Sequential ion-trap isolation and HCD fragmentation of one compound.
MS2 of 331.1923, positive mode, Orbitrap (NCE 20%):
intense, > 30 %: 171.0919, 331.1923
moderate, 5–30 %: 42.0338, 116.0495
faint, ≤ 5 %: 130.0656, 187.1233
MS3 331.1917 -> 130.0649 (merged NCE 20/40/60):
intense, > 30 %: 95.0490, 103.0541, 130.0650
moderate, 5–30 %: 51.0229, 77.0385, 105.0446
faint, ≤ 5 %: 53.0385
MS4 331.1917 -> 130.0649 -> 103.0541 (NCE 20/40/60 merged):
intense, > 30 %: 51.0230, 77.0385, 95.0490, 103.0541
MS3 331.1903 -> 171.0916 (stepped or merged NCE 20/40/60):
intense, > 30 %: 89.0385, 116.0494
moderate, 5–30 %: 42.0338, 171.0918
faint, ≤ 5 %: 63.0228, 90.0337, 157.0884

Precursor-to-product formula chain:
C21H23N4+ -(C12H15N3)-> C9H8N+ -(CHN)-> C8H7+
C21H23N4+ -(C10H12N2)-> C11H11N2+
{"adduct": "[M+H]+", "formula": "C21H22N4", "smiles": "c1cccc2nc(C(C)C)n(C3CN(Cc4cccc(C#N)c4)C3)c12"}
